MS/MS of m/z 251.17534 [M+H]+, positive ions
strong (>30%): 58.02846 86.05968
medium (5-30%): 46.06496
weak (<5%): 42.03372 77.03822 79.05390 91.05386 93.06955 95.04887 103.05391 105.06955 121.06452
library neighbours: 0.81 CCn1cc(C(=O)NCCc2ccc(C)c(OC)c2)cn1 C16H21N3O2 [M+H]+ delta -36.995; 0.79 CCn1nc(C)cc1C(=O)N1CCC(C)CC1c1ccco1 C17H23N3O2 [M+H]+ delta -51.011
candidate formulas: C14H22N2O2 (-0.3 ppm), C7H22N8S (-3.0 ppm), C9H23ClN6 (+3.2 ppm), C11H23FN2O3 (-4.8 ppm)
formula: C14H22N2O2
fragments: 86.05968 C4H8NO+; 58.02846 C2H4NO+; 46.06496 C2H8N+
smiles: CCN(C)C(=O)Oc1cccc(C(C)N(C)C)c1
name: rivastigmine
instrument: Orbitrap ID-X
collision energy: NCE 60
